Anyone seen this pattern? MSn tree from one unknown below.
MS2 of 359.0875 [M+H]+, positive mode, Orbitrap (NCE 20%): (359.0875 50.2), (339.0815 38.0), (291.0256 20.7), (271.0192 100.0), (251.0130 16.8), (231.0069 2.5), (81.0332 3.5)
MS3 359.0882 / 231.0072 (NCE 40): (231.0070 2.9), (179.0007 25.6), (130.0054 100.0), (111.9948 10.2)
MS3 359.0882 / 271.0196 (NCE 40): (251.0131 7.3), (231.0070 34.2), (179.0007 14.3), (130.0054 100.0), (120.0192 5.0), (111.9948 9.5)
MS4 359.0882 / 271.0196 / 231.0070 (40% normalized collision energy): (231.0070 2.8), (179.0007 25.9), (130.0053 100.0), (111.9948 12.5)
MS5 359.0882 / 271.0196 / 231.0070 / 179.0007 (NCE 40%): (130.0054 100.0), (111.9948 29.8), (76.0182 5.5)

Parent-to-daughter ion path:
C15H15ClF3N4O+, minus C5H11F3 gives C10H4ClN4O+
C15H15ClF3N4O+, minus C5H9F gives C10H6ClF2N4O+, minus F2H2 gives C10H4ClN4O+, minus C2N2 gives C8H4ClN2O+
1. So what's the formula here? C15H14ClF3N4O
2. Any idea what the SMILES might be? O=C(NC1CCCC1)c1cnn(-c2ncccc2Cl)c1C(F)(F)F
